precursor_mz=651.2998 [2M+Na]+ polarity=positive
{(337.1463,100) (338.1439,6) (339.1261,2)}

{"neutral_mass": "314.1543", "formula": "C17H19FN4O", "instrument": "Bruker timsTOF Pro 2", "collision_energy": "40 eV", "ccs": "263.2"}
